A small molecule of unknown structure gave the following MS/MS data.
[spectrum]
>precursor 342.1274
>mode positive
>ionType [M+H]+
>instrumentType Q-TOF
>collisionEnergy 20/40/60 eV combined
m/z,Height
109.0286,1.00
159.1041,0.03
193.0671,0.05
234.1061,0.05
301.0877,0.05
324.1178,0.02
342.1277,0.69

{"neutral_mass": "341.1198", "precursor_ion": "C18H20N3O2S+", "fragments": "301.0877 C15H15N3O2S+; 234.1061 C12H16N3S+; 109.0286 C6H5O2+", "formula": "C18H19N3O2S", "rdbe": "11", "groups": "amide; furan; thiazole", "smiles": "C=CCn1c(C)cc(-c2csc(NC(=O)c3ccoc3C)n2)c1C"}
